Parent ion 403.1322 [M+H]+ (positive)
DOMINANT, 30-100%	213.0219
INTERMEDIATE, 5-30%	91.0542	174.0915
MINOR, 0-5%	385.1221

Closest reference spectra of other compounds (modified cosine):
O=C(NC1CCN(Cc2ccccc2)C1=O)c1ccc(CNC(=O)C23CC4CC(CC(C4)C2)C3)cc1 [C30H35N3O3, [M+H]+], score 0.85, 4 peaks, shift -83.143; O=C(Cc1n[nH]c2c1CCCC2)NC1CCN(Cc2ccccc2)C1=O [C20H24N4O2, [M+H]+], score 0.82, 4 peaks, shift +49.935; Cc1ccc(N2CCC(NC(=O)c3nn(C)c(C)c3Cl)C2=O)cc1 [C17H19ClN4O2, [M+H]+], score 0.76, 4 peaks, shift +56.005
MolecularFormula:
C20H22N2O5S
Are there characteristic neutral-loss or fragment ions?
91.0542 = benzyl/tropylium
Can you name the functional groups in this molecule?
amide, lactam, sulfone, methoxy, benzene ring
What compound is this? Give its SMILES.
COc1ccc(S(C)(=O)=O)cc1C(=O)NC1CCN(Cc2ccccc2)C1=O
Instrument:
Orbitrap ID-X
Collision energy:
NCE 30
